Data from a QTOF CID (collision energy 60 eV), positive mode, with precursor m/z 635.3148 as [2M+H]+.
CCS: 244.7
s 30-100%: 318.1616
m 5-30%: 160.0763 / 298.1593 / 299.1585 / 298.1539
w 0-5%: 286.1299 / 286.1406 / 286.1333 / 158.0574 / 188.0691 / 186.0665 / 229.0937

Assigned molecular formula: C17H20FN3O2
Precursor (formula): C34H41F2N6O4+
Q: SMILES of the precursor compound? COc1cnc2ccccc2c1C(=O)N1CCNCC(C)(F)C1
Name: 4-(6-fluoro-6-methyl-1,4-diazepane-1-carbonyl)-3-methoxyquinoline
